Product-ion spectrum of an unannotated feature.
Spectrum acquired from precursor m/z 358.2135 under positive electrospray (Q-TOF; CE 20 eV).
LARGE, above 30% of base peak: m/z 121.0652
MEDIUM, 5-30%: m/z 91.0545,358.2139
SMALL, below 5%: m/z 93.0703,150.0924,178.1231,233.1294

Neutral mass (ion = [M+H]+): 358.2135 - 1.0073 = 357.2062 Da.
Mass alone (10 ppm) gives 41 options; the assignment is C20H27N3O3, error +2.7 ppm, RDBE 9.
Fragment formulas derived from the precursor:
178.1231 C11H16NO+, loss of C9H12N2O2
121.0652 C8H9O+, loss of C12H19N3O2
91.0545 C7H7+, loss of C13H21N3O3; benzyl/tropylium
These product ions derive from CCc1noc(CC)c1CNC(=O)N(Cc1ccccc1OC)C1CC1, molecular formula C20H27N3O3.
